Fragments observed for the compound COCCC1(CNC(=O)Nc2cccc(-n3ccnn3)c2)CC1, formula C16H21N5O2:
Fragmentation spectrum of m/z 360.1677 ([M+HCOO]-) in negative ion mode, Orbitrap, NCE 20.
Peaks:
44.9981 6
159.0677 100 "C8H7N4-"
314.1621 88 "C16H20N5O2-"
